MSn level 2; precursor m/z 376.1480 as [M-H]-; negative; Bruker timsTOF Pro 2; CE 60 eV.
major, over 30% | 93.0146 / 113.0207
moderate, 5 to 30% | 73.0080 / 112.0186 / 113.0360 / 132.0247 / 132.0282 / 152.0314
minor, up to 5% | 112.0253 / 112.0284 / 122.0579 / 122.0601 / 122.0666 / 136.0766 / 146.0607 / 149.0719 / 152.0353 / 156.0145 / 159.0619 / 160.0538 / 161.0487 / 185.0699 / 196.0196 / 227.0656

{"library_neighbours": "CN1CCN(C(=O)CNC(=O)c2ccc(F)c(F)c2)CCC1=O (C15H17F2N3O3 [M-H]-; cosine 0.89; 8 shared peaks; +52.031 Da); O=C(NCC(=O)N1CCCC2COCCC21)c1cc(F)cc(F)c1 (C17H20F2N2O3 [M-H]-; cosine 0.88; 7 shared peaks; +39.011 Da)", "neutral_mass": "377.1551", "formula": "C19H21F2N3O3", "name": "2-[(3,5-difluorophenyl)formamido]-N-[(4-methoxy-3,5-dimethylpyridin-2-yl)methyl]-N-methylacetamide", "smiles": "COc1c(C)cnc(CN(C)C(=O)CNC(=O)c2cc(F)cc(F)c2)c1C"}
